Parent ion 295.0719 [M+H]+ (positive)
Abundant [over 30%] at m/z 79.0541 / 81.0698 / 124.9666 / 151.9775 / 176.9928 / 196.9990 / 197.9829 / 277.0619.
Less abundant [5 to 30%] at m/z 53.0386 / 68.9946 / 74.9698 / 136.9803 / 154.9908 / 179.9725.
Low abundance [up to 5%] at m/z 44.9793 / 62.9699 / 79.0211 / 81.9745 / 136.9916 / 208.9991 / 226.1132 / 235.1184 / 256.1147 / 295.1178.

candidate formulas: C9H10N8O2S (-0.4 ppm), C11H13F3N2O2S (-1.2 ppm), C17H6N6 (-2.6 ppm), C11H11ClN6O2 (+4.8 ppm); 27 CHNOPSFCl formulas within 5 ppm
formula: C11H13F3N2O2S
precursor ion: C11H14F3N2O2S+
neutral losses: H2O (water) to 277.0619
groups: amide; alcohol; thiazole; trifluoromethyl
smiles: O=C(NCC1(O)CCCC1)c1ncsc1C(F)(F)F
instrument: Orbitrap ID-X, MSn scans merged into one pseudo-MS2
collision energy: stepped or merged NCE 15/20/40/60
